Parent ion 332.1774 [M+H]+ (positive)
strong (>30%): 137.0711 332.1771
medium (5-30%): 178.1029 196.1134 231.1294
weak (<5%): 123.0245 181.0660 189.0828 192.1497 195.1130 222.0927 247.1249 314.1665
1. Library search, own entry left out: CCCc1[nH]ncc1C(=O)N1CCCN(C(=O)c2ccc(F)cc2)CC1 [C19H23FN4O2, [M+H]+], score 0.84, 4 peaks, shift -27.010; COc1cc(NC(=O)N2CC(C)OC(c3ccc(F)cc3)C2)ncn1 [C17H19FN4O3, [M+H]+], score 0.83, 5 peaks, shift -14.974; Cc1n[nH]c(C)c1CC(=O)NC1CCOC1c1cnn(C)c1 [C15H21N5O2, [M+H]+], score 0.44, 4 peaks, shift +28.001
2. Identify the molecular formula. C18H22FN3O2
3. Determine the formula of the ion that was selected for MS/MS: C18H23FN3O2+
4. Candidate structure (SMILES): CC1CN(C(=O)c2cn[nH]c2C(C)C)CC(c2ccc(F)cc2)O1
5. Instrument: Bruker timsTOF Pro 2
6. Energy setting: 20 eV
7. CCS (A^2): 183.6
